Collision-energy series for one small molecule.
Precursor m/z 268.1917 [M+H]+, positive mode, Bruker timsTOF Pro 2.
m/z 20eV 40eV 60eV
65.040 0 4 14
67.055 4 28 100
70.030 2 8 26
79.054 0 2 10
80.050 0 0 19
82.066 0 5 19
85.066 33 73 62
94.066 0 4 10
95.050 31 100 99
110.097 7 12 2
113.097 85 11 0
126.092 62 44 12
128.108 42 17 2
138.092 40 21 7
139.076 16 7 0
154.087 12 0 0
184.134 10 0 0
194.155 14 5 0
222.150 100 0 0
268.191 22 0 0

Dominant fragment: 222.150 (C13H20NO2+) at low energy, 67.055 (C5H7+) at high energy.
- Assign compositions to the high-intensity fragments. 222.150 C13H20NO2+; 194.155 C12H20NO+; 154.087 C8H12NO2+; 139.076 C8H11O2+; 138.092 C8H12NO+; 128.108 C7H14NO+; 126.092 C7H12NO+; 113.097 C7H13O+
- what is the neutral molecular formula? C15H25NO3
- Putative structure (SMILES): CCOC1(C(=O)N2CCOCC3(CC3)C2)CCCC1
